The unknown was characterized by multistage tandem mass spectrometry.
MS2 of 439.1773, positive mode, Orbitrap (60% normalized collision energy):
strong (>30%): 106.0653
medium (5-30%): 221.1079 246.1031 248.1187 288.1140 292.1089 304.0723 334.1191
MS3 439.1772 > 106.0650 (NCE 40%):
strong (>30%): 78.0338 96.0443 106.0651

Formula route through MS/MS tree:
C26H23N4O3+ -(C19H15N3O3)-> C7H8N+
Question: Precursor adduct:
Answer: [M+H]+
Question: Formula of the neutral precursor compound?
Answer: C26H22N4O3
Question: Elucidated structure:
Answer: Cc1noc(C)c1-c1cnc2c(-c3ccc(C(=O)O)cc3)cn(C(C)c3ccccn3)c2c1
